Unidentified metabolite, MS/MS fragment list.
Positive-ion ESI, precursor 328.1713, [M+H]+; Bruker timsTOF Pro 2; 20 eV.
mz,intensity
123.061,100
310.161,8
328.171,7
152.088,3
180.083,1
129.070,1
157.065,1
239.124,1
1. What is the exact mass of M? 327.1635
2. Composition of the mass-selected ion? C20H23FNO2+
3. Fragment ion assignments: 310.161 C20H21FNO+, 152.088 C9H11FN+, 123.061 C8H8F+
4. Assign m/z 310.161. C20H21FNO+
5. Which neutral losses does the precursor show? H2O (water) to 310.161
6. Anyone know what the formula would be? C20H22FNO2
7. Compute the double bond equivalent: 10
8. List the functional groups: amide, alcohol, benzene ring, aryl fluoride
9. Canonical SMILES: Cc1ccc(F)c(CN(C)C(=O)C2(O)CCc3ccccc3C2)c1
